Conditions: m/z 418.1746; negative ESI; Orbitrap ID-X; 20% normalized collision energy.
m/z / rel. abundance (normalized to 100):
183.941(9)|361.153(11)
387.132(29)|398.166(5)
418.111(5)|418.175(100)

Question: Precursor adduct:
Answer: [M-H]-
Question: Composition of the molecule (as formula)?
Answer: C22H24F3N3O2
Question: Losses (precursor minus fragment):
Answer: FH (hydrogen fluoride) to 398.166; CH5N (methylamine) to 387.132
Question: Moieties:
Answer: amide; urea; benzene ring; piperidine; trifluoromethyl
Question: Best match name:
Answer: N-METHYL-3-[3-({[4-(TRIFLUOROMETHYL)PHENYL]METHYL}CARBAMOYL)PHENYL]PIPERIDINE-1-CARBOXAMIDE
Question: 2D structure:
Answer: CNC(=O)N1CCCC(c2cccc(C(=O)NCc3ccc(C(F)(F)F)cc3)c2)C1
